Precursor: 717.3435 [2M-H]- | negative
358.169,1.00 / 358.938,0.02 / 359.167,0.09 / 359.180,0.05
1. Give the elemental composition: C18H22FN5O2
2. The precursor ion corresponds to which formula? C36H43F2N10O4-
3. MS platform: Bruker timsTOF Pro 2
4. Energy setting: 40 eV
5. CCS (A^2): 262.1
